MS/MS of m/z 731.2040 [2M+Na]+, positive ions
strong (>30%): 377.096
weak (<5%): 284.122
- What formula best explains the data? C16H22N2O3S2
- Peak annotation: 377.096 C16H22N2NaO3S2+
- Instrument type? Bruker timsTOF Pro 2
- Energy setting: 40 eV
- Collision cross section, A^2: 260.7
